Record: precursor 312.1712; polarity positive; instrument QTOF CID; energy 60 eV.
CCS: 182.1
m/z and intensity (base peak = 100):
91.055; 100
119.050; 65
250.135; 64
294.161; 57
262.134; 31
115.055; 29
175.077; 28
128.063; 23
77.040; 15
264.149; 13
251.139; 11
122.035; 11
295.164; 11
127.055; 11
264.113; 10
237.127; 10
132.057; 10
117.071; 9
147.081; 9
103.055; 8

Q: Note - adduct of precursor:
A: [M+H]+
Q: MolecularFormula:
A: C18H21N3O2
Q: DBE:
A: 10
Q: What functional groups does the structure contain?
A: amide; benzene ring; pyrazole
Q: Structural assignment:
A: O=C(Nc1cc2n(n1)CCCC2)c1cccc(C2CCOC2)c1
